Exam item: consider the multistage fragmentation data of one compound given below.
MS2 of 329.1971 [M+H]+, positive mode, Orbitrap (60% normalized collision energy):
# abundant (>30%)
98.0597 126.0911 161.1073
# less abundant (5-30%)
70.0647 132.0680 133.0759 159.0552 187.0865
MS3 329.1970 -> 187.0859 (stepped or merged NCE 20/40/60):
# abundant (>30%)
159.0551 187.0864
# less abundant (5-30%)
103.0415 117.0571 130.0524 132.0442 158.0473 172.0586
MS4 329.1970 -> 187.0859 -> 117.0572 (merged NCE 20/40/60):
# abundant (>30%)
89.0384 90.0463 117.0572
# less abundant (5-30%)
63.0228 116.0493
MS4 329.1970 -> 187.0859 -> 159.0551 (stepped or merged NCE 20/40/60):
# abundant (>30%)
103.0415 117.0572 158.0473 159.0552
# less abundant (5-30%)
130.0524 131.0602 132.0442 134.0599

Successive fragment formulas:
C18H25N4O2+ -(C7H14N2O)-> C11H11N2O+ -(C3H4NO)-> C8H7N+
C18H25N4O2+ -(C7H14N2O)-> C11H11N2O+ -(C2H4)-> C9H7N2O+
1. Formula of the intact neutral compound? C18H24N4O2
2. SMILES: CCn1cc(NC(=O)NCCCN2CCCC2=O)c2ccccc21
